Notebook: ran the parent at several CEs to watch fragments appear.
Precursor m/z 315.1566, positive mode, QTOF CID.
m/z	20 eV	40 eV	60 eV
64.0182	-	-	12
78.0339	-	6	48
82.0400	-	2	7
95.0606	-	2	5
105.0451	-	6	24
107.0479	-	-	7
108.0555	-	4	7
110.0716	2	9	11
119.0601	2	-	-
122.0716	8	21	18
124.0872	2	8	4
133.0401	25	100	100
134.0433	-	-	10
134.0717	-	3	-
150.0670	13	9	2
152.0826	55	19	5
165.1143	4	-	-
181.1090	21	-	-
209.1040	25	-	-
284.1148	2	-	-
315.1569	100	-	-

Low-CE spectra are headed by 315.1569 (C15H19N6O2+); high-CE spectra are headed by 133.0401 (C7H5N2O+).
Adduct: [M+H]+
Formula: C15H18N6O2
Smiles: CN(CC1OCCC1c1ncn[nH]1)C(=O)c1ccc(C#N)n1C
Name: 5-cyano-N,1-dimethyl-N-{[(2S,3S)-3-(1H-1,2,4-triazol-5-yl)oxolan-2-yl]methyl}-1H-pyrrole-2-carboxamide
